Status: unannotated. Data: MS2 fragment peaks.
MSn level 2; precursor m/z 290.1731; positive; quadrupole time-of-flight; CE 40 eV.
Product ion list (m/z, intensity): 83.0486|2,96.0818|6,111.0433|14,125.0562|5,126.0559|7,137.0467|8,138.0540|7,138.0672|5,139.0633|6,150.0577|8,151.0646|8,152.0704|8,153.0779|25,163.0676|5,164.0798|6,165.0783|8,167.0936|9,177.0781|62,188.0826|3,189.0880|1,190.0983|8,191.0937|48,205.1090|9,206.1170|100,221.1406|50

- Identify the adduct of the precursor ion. [M+H]+
- Determine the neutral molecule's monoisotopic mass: 289.1651
- Deduce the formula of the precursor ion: C13H20N7O+
- Dominant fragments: 221.1406 C11H17N4O+, 191.0937 C9H11N4O+, 177.0781 C8H9N4O+, 167.0936 C7H11N4O+, 153.0779 C6H9N4O+
- Give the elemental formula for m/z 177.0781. C8H9N4O+
- What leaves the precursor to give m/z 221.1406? C2H3N3
- Which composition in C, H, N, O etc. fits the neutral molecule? C13H19N7O
- What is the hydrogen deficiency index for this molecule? 8
- Functional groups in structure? methoxy, aniline nitrogen, piperidine, pyrimidine
- Elucidated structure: COc1c(N)ncnc1N1CCC(Cn2cnnc2)CC1
